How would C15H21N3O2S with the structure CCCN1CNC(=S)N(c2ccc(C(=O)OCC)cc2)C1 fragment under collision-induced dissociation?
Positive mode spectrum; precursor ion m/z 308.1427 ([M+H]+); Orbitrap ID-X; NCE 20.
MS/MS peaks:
44.0493(2.1) = C2H6N+
72.0803(100.0) = C4H10N+
118.0680(2.4)
178.0858(5.4) = C10H12NO2+
208.0422(2.6) = C10H10NO2S+
237.0686(17.9) = C11H13N2O2S+
308.1423(2.9) = C15H22N3O2S+
